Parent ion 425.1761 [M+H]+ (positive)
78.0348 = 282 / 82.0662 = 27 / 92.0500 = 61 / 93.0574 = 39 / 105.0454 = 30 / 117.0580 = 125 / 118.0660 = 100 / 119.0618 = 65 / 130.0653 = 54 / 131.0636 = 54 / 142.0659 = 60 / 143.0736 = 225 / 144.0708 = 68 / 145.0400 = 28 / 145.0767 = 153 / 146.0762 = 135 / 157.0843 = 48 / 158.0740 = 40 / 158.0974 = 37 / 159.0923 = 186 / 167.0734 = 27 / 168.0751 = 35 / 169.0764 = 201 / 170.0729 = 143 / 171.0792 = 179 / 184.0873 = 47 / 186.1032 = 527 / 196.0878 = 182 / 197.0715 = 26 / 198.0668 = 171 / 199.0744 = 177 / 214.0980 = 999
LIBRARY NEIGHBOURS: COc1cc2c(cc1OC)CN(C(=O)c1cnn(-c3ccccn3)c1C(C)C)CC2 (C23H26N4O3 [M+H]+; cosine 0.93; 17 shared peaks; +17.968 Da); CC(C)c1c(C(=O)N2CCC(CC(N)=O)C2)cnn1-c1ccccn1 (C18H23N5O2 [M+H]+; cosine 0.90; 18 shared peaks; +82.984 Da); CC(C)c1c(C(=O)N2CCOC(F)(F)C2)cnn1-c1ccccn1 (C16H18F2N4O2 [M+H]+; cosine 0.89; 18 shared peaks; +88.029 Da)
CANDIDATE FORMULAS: C21H24N6O2S (+1.6 ppm), C15H27Cl2FN8O (+4.6 ppm), C29H25FS (+6.4 ppm), C13H31ClFN4O6P (+8.1 ppm); 179 CHNOPSFCl formulas within 10 ppm
FORMULA: C21H24N6O2S
PRECURSOR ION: C21H25N6O2S+
FRAGMENTS: 214.0980 C12H12N3O+, 198.0668 C11H8N3O+, 196.0878 C12H10N3+, 186.1032 C11H12N3+, 170.0729 C10H8N3+, 169.0764 C11H9N2+, 119.0618 C7H7N2+, 78.0348 C5H4N+
GROUPS: amide; pyridine; piperidine; pyrazole; thiazole
SMILES: CC(C)c1c(C(=O)N2CCCC(C(=O)Nc3nccs3)C2)cnn1-c1ccccn1
NAME: 1-[5-(propan-2-yl)-1-(pyridin-2-yl)-1H-pyrazole-4-carbonyl]-N-(1,3-thiazol-2-yl)piperidine-3-carboxamide
INSTRUMENT: Bruker timsTOF Pro 2
COLLISION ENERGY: 60 eV
CCS: 198.2
